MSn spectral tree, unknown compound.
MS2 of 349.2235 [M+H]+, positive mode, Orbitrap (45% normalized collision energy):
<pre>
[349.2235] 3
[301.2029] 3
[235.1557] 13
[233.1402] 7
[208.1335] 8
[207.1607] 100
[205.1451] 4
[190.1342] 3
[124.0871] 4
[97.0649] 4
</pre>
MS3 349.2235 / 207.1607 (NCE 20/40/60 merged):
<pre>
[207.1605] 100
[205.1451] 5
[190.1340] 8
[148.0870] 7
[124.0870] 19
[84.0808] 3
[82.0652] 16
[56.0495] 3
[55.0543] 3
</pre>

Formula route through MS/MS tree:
C18H29N4O3+, minus C7H10O3 gives C11H19N4+
formula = C18H28N4O3
smiles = O=C(C(O)C1CCOCC1)N1CCC(c2nnc3n2CCCC3)CC1
